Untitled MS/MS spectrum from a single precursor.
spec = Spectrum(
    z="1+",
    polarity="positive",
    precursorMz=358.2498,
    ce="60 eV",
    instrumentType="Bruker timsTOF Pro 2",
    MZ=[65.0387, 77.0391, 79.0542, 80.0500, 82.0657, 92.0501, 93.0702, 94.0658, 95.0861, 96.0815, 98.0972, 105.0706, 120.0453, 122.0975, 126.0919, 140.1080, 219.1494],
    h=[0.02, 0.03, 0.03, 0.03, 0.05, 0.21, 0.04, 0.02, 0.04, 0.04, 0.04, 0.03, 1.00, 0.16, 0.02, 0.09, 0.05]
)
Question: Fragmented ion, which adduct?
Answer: [M+H]+
Question: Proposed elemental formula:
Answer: C21H31N3O2
Question: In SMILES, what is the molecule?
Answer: O=C(CCC1CCNCC1)Nc1ccc(C(=O)N2CCCCCC2)cc1
Question: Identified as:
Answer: N-[4-(azepane-1-carbonyl)phenyl]-3-(piperidin-4-yl)propanamide
